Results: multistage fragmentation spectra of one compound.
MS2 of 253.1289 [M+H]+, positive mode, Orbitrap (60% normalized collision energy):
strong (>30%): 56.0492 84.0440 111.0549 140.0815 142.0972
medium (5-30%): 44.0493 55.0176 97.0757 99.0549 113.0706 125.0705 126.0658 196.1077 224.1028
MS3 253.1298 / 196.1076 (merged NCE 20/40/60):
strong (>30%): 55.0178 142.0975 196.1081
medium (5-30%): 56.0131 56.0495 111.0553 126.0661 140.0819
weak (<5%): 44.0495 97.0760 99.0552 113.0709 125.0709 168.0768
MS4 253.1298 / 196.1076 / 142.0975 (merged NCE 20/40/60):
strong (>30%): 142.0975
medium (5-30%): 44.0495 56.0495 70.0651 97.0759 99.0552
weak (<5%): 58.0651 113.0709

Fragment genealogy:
C11H17N4O3+, minus C2H3NO gives C9H14N3O2+, minus C3H2O gives C6H12N3O+
Q: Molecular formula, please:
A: C11H16N4O3
Q: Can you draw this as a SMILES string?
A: O=C1CC(C(=O)N2CCN3C(=O)NCC3C2)CN1
